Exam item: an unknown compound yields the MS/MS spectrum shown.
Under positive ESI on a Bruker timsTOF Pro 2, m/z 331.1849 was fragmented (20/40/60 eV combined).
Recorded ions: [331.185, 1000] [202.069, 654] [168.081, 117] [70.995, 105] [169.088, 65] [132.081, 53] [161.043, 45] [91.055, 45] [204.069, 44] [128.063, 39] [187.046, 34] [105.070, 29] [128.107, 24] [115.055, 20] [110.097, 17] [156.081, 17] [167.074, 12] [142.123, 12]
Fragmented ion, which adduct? [M+H]+. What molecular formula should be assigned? C19H26N2OS. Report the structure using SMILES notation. OCC1CN(Cc2csc(CCc3ccccc3)n2)CCC1C.
